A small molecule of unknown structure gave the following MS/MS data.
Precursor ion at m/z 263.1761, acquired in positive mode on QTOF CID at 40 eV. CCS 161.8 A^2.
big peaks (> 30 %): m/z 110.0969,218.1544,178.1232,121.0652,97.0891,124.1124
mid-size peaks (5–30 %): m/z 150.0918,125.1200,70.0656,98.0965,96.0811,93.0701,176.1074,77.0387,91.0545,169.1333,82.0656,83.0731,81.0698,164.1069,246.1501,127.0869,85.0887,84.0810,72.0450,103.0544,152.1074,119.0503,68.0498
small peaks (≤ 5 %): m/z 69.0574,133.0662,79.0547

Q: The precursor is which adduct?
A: [M+H]+
Q: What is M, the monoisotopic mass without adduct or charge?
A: 262.1681
Q: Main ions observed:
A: 218.1544 C14H20NO+, 178.1232 C11H16NO+, 110.0969 C7H12N+
Q: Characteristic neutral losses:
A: CH3NO (formamide (or NH3 + CO)) to 218.1544
Q: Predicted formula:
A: C15H22N2O2
Q: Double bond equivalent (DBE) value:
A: 6
Q: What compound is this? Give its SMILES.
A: CC1CCC(C(N)=O)CN1CCOc1ccccc1
Q: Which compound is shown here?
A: 6-methyl-1-(2-phenoxyethyl)piperidine-3-carboxamide
